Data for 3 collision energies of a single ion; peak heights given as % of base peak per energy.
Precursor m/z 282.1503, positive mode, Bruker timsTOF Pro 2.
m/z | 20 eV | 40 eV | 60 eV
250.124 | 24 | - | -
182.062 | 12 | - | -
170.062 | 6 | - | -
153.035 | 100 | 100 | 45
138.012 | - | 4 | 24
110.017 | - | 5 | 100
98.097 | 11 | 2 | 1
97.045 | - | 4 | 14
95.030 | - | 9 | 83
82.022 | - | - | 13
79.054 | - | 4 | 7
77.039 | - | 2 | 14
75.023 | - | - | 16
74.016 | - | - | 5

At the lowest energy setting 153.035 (C8H6FO2+) is the base peak; at the highest, 110.017 (C6H3FO+) is.
ADDUCT: [M+H]+
FORMULA: C15H20FNO3
SMILES: COCC1(CCNC(=O)c2cc(F)ccc2OC)CC1
